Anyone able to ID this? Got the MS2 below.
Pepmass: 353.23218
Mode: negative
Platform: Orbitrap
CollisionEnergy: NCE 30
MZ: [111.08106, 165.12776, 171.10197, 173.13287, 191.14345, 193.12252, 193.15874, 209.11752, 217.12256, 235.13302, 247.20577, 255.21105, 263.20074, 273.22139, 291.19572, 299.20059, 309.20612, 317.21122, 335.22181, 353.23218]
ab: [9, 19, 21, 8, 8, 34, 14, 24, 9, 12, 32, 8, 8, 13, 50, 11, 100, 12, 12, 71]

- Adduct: [M-H]-
- MolecularFormula: C20H34O5
- Structure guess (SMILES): CCCCCC(O)C=CC1C(O)CC(O)C1CC=CCCCC(=O)O
- Title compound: (Z)-7-[(1R,3R,5S)-3,5-dihydroxy-2-[(E,3S)-3-hydroxyoct-1-enyl]cyclopentyl]hept-5-enoic acid
